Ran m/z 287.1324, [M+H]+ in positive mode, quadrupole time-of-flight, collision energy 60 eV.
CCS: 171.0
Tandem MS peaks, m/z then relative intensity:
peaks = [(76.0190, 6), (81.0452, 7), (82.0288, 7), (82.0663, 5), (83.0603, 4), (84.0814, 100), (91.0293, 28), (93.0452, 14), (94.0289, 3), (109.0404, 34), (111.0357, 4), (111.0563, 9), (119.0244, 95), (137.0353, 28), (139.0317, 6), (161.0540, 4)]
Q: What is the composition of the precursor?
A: C12H17F2N4O2+
Q: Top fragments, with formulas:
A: 137.0353 C6H5N2O2+; 119.0244 C6H3N2O+; 93.0452 C5H5N2+; 91.0293 C5H3N2+; 84.0814 C5H10N+
Q: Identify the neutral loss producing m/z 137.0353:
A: C6H12F2N2
Q: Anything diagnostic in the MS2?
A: 84.0814 = tetrahydropyridinium (piperidine type)
Q: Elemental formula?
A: C12H16F2N4O2
Q: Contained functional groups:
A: secondary amine; urea; pyridine; piperidine
Q: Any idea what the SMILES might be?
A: O=C(Nc1ccc(OC(F)F)nc1)NC1CCNCC1
